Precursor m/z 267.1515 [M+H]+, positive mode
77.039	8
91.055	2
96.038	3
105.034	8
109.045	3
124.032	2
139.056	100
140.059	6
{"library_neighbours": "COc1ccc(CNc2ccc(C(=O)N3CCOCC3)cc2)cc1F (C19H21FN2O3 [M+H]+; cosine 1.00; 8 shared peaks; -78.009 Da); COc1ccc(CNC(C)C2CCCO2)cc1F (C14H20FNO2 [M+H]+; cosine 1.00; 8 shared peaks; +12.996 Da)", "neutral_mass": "266.1431", "formula": "C14H19FN2O2", "rdbe": "6", "smiles": "COc1ccc(CNC2CCCCNC2=O)cc1F", "instrument": "Bruker timsTOF Pro 2", "collision_energy": "40 eV"}
